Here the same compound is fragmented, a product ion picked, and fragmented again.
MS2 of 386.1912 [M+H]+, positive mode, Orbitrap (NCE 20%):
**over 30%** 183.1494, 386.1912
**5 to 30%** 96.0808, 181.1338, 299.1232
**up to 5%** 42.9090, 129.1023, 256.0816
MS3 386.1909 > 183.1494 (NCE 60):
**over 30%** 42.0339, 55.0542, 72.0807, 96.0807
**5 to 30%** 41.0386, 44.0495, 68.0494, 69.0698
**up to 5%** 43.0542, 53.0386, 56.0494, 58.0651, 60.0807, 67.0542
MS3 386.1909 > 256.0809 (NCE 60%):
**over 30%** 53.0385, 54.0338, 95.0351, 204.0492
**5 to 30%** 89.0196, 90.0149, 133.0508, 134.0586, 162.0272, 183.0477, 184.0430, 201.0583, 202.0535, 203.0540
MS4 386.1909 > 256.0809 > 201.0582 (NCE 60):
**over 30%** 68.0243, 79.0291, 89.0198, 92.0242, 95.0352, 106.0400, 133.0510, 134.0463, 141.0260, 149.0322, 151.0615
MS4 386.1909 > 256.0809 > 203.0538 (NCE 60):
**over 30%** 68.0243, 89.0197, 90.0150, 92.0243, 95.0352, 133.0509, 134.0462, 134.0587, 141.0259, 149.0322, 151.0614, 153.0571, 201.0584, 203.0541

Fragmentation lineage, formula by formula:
C16H23F3N7O+ -(C6H4F3N5)-> C10H19N2O+
C16H23F3N7O+ -(C6H14N2O)-> C10H9F3N5+ -(F2H3N)-> C10H6FN4+
C16H23F3N7O+ -(C6H14N2O)-> C10H9F3N5+ -(C3H3N)-> C7H6F3N4+
- Assigned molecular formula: C16H22F3N7O
- Elucidated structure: C1CN(CC(=O)NCCC)CCC1Nc1cc(C(F)(F)F)nc2ncnn12
